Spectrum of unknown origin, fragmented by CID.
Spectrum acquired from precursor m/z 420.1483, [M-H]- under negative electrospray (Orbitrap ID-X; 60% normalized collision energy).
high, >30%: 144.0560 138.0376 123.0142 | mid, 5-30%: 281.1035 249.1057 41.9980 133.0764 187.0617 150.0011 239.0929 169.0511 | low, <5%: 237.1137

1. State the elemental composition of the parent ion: C22H22N5O2S-
2. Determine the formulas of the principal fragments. 281.1035 C15H13N4O2-; 249.1057 C13H17N2OS-; 239.0929 C13H11N4O-; 187.0617 C9H7N4O-; 150.0011 C7H4NOS-; 138.0376 C7H8NS-; 123.0142 C6H5NS-; 41.9980 CNO-
3. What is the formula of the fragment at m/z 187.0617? C9H7N4O-
4. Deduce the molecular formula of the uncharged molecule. C22H23N5O2S
5. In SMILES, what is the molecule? CSc1cccc(NC(=O)C2CCN(C(=O)c3cc(-c4ccncc4)n[nH]3)CC2)c1
6. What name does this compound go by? N-[3-(METHYLSULFANYL)PHENYL]-1-[5-(PYRIDIN-4-YL)-1H-PYRAZOLE-3-CARBONYL]PIPERIDINE-4-CARBOXAMIDE
